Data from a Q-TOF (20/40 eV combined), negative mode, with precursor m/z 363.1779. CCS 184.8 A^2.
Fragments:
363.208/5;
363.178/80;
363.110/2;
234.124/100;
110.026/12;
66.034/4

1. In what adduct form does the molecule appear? [M+HCOO]-
2. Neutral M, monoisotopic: 318.1804
3. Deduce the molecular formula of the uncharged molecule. C15H22N6O2
4. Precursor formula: C16H23N6O4-
5. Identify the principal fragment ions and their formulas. 234.124 C12H16N3O2-, 110.026 C5H4NO2-, 66.034 C4H4N-
6. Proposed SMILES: CC(C)Cn1cc(C(=O)N2CCC(O)(Cn3ccnn3)C2)cn1
